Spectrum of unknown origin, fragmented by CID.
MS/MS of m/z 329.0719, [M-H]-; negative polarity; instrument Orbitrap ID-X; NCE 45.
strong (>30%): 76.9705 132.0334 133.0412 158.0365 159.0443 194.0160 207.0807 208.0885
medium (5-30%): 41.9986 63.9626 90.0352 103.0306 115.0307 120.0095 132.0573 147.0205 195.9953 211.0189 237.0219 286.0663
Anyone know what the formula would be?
C15H14N4O3S
Structure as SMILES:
CS(=O)(=O)Nc1ccc(-c2nc(Cc3cccnc3)no2)cc1
